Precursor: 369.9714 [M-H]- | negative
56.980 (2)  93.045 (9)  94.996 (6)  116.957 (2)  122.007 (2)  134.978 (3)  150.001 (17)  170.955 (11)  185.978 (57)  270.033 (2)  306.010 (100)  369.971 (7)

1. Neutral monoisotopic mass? 370.9801
2. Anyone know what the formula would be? C13H10ClN3O4S2
3. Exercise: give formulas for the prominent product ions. 306.010 C13H9ClN3O2S-; 185.978 C7H5ClNOS-; 150.001 C7H4NOS-; 93.045 C5H5N2-
4. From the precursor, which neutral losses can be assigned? O2S (sulfur dioxide) to 306.010
5. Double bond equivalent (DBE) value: 10
6. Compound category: Organic acids and derivatives > Carboxylic acids and derivatives > Amino acids, peptides, and analogues
7. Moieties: amide, sulfonamide, pyridine, thiophene, aryl chloride
8. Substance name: Lornoxicam
9. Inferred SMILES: c1(Cl)cc2c(s1)C(O)=C(C(=O)Nc1ccccn1)N(C)S2(=O)=O
10. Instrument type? Orbitrap ID-X
11. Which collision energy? NCE 15/20/60 merged
